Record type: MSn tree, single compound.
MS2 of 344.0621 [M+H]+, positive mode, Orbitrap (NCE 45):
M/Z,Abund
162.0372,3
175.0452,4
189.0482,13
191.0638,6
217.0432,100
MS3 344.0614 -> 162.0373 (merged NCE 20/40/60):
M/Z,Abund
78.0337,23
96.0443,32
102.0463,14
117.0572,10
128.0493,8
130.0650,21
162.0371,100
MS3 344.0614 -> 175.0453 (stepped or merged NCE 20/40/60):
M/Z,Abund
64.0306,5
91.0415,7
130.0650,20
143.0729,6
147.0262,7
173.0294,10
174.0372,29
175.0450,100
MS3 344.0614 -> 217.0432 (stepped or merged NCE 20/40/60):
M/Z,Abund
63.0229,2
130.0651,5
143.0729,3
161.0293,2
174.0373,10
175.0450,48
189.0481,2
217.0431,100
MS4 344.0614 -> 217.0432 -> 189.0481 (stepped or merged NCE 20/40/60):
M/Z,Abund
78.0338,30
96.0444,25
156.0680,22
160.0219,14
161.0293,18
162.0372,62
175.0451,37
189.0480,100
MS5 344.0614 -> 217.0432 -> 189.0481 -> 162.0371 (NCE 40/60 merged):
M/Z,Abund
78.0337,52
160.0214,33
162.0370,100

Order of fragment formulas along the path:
C17H15ClN3OS+ -(C8H7ClN2O)-> C9H8NS+
C17H15ClN3OS+ -(C7H6ClN2O)-> C10H9NS+
C17H15ClN3OS+ -(C6H6ClN)-> C11H9N2OS+ -(CO)-> C10H9N2S+ -(CHN)-> C9H8NS+
Question: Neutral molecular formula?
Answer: C17H14ClN3OS
Question: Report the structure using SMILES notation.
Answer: O=C(NCc1ccnc(-c2cccs2)c1)Nc1ccccc1Cl
